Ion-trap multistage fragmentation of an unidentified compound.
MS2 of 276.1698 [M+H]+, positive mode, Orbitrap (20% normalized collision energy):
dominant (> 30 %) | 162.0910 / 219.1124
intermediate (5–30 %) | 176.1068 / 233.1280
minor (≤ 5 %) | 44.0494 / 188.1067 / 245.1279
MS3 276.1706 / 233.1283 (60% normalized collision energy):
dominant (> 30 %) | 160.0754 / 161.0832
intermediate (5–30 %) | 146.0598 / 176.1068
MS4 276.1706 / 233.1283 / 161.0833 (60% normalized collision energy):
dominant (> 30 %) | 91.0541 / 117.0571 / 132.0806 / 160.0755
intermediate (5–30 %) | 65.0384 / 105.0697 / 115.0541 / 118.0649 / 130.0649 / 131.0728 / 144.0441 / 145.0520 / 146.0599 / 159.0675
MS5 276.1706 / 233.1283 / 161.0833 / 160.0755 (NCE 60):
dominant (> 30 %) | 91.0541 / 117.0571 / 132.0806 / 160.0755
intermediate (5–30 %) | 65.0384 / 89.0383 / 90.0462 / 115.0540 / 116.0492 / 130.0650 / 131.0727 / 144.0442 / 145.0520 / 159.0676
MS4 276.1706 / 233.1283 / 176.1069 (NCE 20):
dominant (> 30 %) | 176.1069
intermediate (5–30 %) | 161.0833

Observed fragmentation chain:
C15H22N3O2+, minus C2H5N gives C13H17N2O2+, minus C3H6NO gives C10H11NO+, minus H gives C10H10NO+
C15H22N3O2+, minus C2H5N gives C13H17N2O2+, minus C2H3NO gives C11H14NO+
FORMULA	C15H21N3O2
NP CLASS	Alkaloids / Tryptophan alkaloids / Pyrroloindole alkaloids
SMILES	CNC(=O)Oc1ccc2c(c1)C1(C)CCN(C)C1N2C
NAME	physostigmine
